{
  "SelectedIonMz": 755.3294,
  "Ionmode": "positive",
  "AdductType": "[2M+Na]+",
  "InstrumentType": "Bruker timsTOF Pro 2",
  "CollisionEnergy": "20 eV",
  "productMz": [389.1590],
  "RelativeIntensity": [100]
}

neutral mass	366.1692
formula	C20H22N4O3
